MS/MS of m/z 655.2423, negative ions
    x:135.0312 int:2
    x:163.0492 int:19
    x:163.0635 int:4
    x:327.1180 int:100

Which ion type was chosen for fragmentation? [2M-H]-
Q: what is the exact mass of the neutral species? 328.1259
What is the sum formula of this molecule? C13H15F3N6O
SMILES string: CCn1cc(C(=O)Nc2nnc3n2CCCC3)c(C(F)(F)F)n1
Proposed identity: 1-ethyl-N-{5H,6H,7H,8H-[1,2,4]triazolo[4,3-a]pyridin-3-yl}-3-(trifluoromethyl)-1H-pyrazole-4-carboxamide
Instrument: Bruker timsTOF Pro 2
Collision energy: stepped 20/40/60 eV
Collision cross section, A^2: 252.4
